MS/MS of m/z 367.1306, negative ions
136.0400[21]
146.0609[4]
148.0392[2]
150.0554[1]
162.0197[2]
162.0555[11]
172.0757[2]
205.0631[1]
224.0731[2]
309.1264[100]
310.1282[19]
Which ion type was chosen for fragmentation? [M-H]-
Candidate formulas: C12H22ClFN6O4 (+1.0 ppm), C20H20N2O5 (+1.8 ppm), C21H16N6O (-1.9 ppm), C15H20F4N2O4 (+5.3 ppm), C23H22F2S (-8.6 ppm); 101 CHNOPSFCl formulas within 10 ppm
From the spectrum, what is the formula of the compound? C20H20N2O5
Deduce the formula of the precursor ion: C20H19N2O5-
Enter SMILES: O=C(O)COc1cccc(C(=O)N2CCNC(=O)CC2c2ccccc2)c1
Which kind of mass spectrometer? Bruker timsTOF Pro 2
Collision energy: 40 eV
CCS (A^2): 184.6
